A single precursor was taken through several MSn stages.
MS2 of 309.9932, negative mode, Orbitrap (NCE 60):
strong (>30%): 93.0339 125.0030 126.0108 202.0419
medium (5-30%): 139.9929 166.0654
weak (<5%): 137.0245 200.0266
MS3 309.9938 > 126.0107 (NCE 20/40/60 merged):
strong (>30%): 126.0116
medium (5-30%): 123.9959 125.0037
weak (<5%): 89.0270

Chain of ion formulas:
C13H9ClNO4S- -(C7H4O4S)-> C6H5ClN-
{"adduct": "[M-H]-", "formula": "C13H10ClNO4S", "smiles": "O=C(O)c1ccc(S(=O)(=O)Nc2ccc(Cl)cc2)cc1"}
